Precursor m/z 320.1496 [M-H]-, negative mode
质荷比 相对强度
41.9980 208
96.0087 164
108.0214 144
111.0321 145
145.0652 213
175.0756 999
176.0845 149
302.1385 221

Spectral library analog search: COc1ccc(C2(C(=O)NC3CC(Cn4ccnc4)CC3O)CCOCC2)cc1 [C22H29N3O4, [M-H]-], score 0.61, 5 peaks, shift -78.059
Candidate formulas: C12H23F4NO4 (+1.7 ppm), C18H24FNOS (+1.9 ppm), C17H23NO5 (-2.3 ppm), C13H19F4N5 (-2.4 ppm); 10 CHNOPSFCl formulas within 5 ppm
Best-fit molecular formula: C17H23NO5
In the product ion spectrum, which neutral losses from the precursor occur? H2O (water) to 302.1385
Is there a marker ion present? 41.9980 = cyanate
Degree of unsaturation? 7
Proposed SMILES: COc1ccc(C2(CNC(=O)CCC(=O)O)CCOCC2)cc1
Instrument: Orbitrap ID-X
Which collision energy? NCE 60
